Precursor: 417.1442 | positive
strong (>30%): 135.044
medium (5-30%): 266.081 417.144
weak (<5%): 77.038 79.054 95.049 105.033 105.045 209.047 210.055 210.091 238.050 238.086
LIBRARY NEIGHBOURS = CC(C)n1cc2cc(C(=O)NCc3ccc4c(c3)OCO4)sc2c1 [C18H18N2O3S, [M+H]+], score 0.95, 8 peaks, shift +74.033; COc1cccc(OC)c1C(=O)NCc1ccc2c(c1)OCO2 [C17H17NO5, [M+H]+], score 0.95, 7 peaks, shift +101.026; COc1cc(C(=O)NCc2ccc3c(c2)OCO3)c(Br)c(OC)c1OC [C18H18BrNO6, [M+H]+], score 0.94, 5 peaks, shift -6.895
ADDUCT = [M+H]+
CANDIDATE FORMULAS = C24H20N2O5 (-0.7 ppm), C11H19F3N8O6 (-2.5 ppm), C17H26ClN4O4P (-2.6 ppm), C15H25ClF3N4O2P (+3.2 ppm); 99 CHNOPSFCl formulas within 5 ppm
FORMULA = C24H20N2O5
DIAGNOSTIC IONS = 135.044 = methylenedioxybenzyl or methoxybenzoyl
SMILES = CCN1C(=O)c2ccccc2Oc2ccc(C(=O)NCc3ccc4c(c3)OCO4)cc21
NAME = N-(1,3-BENZODIOXOL-5-YLMETHYL)-10-ETHYL-11-OXO-10,11-DIHYDRODIBENZO[B,F][1,4]OXAZEPINE-8-CARBOXAMIDE
INSTRUMENT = Orbitrap ID-X
COLLISION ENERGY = NCE 20/30/60 merged
